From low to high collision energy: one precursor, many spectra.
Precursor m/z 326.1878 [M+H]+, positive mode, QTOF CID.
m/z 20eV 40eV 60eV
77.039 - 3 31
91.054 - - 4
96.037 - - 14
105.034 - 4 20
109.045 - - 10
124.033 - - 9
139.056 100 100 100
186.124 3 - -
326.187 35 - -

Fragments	139.056 C8H8FO+, 109.045 C7H6F+, 96.037 C6H5F+, 77.039 C6H5+
Formula	C16H24FN3O3
Smiles	COc1ccc(CN(CC(N)=O)CC2CN(C)CCO2)cc1F
